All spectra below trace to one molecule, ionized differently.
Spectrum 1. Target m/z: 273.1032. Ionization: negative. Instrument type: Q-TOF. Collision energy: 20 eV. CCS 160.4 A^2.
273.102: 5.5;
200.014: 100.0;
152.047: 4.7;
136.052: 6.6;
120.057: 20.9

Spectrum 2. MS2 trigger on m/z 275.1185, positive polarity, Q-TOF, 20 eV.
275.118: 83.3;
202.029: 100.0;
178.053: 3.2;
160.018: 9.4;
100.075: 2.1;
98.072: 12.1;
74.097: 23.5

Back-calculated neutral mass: 274.1105 from 273.1032 as [M-H]-, 274.1112 from 275.1185 as [M+H]+.
1. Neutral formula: C10H18N4O3S
2. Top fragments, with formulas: from the [M-H]- precursor, 200.014 C6H6N3O3S-
3. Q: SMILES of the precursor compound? CCc1nnc(S(=O)(=O)CC(=O)N(CC)CC)[nH]1
